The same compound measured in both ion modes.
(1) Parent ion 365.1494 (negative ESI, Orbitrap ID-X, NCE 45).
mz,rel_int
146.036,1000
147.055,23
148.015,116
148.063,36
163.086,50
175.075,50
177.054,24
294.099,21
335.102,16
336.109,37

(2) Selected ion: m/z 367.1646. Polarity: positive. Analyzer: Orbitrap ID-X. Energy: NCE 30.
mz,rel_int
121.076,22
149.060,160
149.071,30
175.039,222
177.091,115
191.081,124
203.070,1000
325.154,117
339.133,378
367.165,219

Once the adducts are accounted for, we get 366.1567 from 365.1494 as [M-H]-, 366.1573 from 367.1646 as [M+H]+.
Formula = C21H22N2O4
Fragments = from the [M-H]- precursor, 336.109 C19H16N2O4-, 175.075 C11H11O2-, 163.086 C9H11N2O-, 146.036 C9H6O2-
Name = 5-ETHOXY-2-METHYL-N-[4-(N-METHYLACETAMIDO)PHENYL]-1-BENZOFURAN-3-CARBOXAMIDE
Smiles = CCOc1ccc2oc(C)c(C(=O)Nc3ccc(N(C)C(C)=O)cc3)c2c1
